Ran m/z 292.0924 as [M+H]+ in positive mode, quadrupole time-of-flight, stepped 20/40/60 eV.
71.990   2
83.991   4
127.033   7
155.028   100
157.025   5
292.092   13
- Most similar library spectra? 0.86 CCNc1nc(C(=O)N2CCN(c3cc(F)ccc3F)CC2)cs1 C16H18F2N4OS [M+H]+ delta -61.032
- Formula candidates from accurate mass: C14H14FN3OS (+3.3 ppm), C9H14F5N3S (+7.8 ppm), C16H15ClFNO (+8.6 ppm), C7H15F2N3O7 (-9.2 ppm); 40 CHNOPSFCl formulas within 10 ppm
- Formula: C14H14FN3OS
- Calculated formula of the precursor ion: C14H15FN3OS+
- Canonical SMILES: CCNc1nc(C(=O)N2CCc3c(F)cccc32)cs1
- What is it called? N-ethyl-4-(4-fluoro-2,3-dihydro-1H-indole-1-carbonyl)-1,3-thiazol-2-amine
